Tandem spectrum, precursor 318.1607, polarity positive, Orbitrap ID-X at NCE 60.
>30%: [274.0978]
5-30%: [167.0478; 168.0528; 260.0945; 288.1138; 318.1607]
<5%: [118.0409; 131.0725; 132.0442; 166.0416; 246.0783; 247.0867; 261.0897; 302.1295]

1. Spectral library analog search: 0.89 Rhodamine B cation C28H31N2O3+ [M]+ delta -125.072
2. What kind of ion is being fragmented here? [M]+
3. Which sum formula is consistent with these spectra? C20H20N3O+
4. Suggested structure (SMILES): CC[N+](CC)=c1ccc2nc3c(cc(N)c4ccccc43)oc-2c1
5. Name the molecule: nile blue(1+)
